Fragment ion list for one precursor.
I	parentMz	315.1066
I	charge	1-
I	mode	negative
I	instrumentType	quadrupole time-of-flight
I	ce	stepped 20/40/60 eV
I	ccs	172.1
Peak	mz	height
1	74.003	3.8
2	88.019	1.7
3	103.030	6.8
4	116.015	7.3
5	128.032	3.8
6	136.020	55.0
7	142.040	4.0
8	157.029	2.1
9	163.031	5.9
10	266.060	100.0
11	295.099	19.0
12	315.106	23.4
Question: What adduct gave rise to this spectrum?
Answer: [M-H]-
Question: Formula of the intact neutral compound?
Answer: C16H14F2N4O
Question: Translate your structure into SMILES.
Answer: CCN(CC(=O)Nc1c(F)cccc1F)c1ccc(C#N)nc1
Question: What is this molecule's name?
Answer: 2-[(6-cyanopyridin-3-yl)(ethyl)amino]-N-(2,6-difluorophenyl)acetamide
